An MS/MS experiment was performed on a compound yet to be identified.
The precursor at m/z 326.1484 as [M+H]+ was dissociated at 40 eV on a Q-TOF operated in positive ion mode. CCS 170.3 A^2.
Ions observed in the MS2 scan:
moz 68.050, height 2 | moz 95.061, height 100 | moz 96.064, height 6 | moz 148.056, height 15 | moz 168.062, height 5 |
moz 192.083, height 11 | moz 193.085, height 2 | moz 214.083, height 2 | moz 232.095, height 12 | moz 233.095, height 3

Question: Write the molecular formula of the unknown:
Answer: C16H18F3N3O
Question: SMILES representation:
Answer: C(c1n[nH]cc1C)N1CCOC(c2ccccc2C(F)(F)F)C1
